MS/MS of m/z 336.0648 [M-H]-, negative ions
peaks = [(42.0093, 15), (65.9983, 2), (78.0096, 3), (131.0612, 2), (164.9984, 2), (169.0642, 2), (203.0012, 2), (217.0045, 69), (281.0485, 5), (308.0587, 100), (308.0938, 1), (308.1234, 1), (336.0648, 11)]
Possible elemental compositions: C9H22Cl2N3O4P (-1.3 ppm), C13H18F2NO3PS (+2.3 ppm), C9H13ClF5N5O (-2.4 ppm), C17H12ClN5O (-2.9 ppm), C10H11F4N7S (-3.6 ppm); 47 CHNOPSFCl formulas within 5 ppm
Elemental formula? C17H12ClN5O
Rings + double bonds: 14
Candidate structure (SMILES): Cc1ccc(-n2nnnc2C(C#N)C(=O)c2cccc(Cl)c2)cc1
MS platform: Orbitrap ID-X, MSn scans merged into one pseudo-MS2
CE: merged NCE 20/30/40/60
